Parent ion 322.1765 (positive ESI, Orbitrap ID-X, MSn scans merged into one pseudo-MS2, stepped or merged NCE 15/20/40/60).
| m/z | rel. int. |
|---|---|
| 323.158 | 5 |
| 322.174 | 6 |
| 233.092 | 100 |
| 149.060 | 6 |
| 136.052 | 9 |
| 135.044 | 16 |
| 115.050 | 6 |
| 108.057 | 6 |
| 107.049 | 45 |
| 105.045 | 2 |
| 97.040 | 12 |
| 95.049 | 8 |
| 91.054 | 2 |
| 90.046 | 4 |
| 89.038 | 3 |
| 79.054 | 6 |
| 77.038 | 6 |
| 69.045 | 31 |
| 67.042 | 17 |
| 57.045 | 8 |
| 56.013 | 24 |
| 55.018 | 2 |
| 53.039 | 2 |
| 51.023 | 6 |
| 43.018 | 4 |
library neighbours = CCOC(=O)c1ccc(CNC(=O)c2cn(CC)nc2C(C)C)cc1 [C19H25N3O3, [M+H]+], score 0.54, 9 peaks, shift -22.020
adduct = [M+H]+
formula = C16H23N3O4
fragments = 233.092 C12H13N2O3+, 136.052 C8H8O2+, 135.044 C8H7O2+, 107.049 C7H7O+, 97.040 C4H5N2O+, 95.049 C6H7O+, 69.045 C3H5N2+, 67.042 C4H5N+
smiles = COc1cc(CNC(C)(C)CO)ccc1OCc1nc(C)no1
